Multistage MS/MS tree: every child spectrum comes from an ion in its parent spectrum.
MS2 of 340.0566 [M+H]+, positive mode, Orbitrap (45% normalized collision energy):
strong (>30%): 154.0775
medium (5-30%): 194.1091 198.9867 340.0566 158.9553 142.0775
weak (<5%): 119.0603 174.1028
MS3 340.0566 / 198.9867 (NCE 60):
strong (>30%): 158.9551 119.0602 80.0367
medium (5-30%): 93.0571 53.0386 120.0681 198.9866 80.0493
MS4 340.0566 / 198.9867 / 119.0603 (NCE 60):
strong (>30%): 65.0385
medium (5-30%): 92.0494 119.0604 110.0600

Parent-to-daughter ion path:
C13H16BrFN5+, minus C6H8FN3 gives C7H8BrN2+, minus BrH gives C7H7N2+
Formula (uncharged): C13H15BrFN5. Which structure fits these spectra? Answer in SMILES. CCc1ncnc(N2CC(Cn3cc(Br)cn3)C2)c1F.
